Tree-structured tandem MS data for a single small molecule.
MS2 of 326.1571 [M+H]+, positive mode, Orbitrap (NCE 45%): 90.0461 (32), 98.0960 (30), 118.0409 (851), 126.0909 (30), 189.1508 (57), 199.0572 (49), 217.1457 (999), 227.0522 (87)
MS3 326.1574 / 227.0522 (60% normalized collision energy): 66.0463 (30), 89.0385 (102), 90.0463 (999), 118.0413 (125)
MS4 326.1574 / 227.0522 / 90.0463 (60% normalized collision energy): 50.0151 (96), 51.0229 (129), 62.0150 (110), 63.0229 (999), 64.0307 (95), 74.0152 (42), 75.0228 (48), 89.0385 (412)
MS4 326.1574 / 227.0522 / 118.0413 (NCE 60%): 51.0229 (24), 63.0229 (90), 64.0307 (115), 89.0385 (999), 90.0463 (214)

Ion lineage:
C20H24NOS+, minus C6H13N gives C14H11OS+, minus C7H5OS gives C7H6+
C20H24NOS+, minus C6H13N gives C14H11OS+, minus C6H5S gives C8H6O+
formula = C20H23NOS
class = Benzoic acids and derivatives
smiles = O=C(c1ccc(CSc2ccccc2)cc1)N1CCCCCC1
